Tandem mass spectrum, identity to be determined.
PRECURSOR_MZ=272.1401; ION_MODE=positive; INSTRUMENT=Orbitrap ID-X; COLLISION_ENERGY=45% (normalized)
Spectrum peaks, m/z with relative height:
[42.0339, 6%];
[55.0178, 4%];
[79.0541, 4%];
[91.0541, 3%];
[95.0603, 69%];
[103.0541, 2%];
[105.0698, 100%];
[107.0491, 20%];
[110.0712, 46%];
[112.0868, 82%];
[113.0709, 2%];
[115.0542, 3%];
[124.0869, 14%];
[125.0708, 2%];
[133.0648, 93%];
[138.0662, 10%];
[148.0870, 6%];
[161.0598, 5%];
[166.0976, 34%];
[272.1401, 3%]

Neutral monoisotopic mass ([M+H]+): 272.1401 - 1.0073 = 271.1328 Da
Candidate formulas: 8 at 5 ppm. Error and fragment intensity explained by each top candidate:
C8H17N9S +0.2 ppm, 67%
C12H18FN3O3 -1.5 ppm, 99%
C7H19ClFN7O +1.7 ppm, 49%
C15H17N3O2 +2.8 ppm, 100%
Chosen: C15H17N3O2. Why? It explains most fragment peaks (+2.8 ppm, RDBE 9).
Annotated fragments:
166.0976 C8H12N3O+, loss of C7H6O
133.0648 C9H9O+, loss of C6H9N3O
112.0868 C5H10N3+, loss of C10H8O2
110.0712 C5H8N3+, loss of C10H10O2
107.0491 C7H7O+, loss of C8H11N3O
105.0698 C8H9+, loss of C7H9N3O2
95.0603 C5H7N2+, loss of C10H11NO2
So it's Cc1n[nH]c(C)c1NC(=O)C1COc2ccccc2C1, which fits C15H17N3O2.
